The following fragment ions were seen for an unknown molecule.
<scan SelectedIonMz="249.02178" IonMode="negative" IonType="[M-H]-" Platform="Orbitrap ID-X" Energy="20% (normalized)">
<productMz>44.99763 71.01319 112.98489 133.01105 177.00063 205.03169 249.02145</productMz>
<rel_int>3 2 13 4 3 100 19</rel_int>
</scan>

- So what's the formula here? C12H10O4S
- 2D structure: CCOC(=O)c1cc2ccc(C(=O)O)cc2s1
- Can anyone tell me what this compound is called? BENZO[B]THIOPHENE-2,6-DICARBOXYLIC ACID 2-ETHYL ESTER
